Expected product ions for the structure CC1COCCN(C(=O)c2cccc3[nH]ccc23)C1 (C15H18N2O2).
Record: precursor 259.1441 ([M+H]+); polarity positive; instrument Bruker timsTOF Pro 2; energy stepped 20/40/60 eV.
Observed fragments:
89.039 150
116.050 677 C8H6N+
144.045 999 C9H6NO+
259.145 31 C15H19N2O2+
CCS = 158.2
